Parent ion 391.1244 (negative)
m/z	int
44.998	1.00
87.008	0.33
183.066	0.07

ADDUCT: [M+HCOO]-
FORMULA: C15H22O9
FRAGMENTS: 183.066 C9H11O4-, 87.008 C3H3O3-, 44.998 CHO2-
CLASS: Organooxygen compounds / Carbohydrates and carbohydrate conjugates
NAME: 2-[(4-hydroxy-3,5-dimethoxyphenyl)methoxy]-6-(hydroxymethyl)oxane-3,4,5-triol
SMILES: COc1cc(COC2OC(CO)C(O)C(O)C2O)cc(OC)c1O
INSTRUMENT: Orbitrap ID-X
COLLISION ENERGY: NCE 20%
